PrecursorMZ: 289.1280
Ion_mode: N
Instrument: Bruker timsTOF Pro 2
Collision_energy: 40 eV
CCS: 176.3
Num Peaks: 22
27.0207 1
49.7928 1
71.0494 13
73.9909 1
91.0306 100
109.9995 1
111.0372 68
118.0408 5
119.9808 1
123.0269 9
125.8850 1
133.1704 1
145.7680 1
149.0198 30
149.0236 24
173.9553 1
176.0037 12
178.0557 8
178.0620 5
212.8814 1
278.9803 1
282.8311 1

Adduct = [M-H]-
Formula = C12H17F3N4O
Groups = urea; pyrazole; trifluoromethyl
Smiles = CCn1ncc(NC(=O)NC(C)C2CC2)c1C(F)(F)F
Name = 3-[(1R)-1-cyclopropylethyl]-1-[1-ethyl-5-(trifluoromethyl)-1H-pyrazol-4-yl]urea
